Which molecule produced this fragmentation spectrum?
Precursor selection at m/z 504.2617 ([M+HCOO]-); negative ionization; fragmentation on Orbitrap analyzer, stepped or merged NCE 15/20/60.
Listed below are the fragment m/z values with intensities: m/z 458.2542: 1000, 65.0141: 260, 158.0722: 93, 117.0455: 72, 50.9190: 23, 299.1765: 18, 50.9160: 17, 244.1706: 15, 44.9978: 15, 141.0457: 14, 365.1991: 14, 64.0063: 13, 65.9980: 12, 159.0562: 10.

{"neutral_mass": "459.2634", "precursor_ion": "C28H34N5O4-", "fragments": "458.2542 C27H32N5O2-, 158.0722 C9H8N3-, 117.0455 C7H5N2-, 65.0141 C3HN2-", "neutral_losses": "CH2O2 (formic acid from the adduct) to 458.2542", "formula": "C27H33N5O2", "rdbe": "14", "class": "Pyrazoles", "groups": "amide, benzene ring, pyrazole", "smiles": "C(CCC1CCCCC1)NC(=O)c1ccc(CNC(=O)c2cnn(-c3ccccc3)c2N)cc1"}
